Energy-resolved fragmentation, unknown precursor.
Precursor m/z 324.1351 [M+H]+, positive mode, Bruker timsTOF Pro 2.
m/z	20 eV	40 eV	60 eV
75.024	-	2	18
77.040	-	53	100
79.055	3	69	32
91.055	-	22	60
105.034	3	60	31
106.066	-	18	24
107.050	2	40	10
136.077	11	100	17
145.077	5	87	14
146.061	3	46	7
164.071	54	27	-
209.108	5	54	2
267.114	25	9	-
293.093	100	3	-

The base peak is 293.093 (C17H13N2O3+) when the collision energy is low and 77.040 (C6H5+) when it is high.
fragments	293.093 C17H13N2O3+, 267.114 C16H15N2O2+, 209.108 C14H13N2+, 164.071 C9H10NO2+, 146.061 C9H8NO+, 145.077 C9H9N2+, 136.077 C8H10NO+, 107.050 C7H7O+
formula	C18H17N3O3
smiles	CNC(=O)c1cccc(OCc2nc(-c3cccc(C)c3)no2)c1
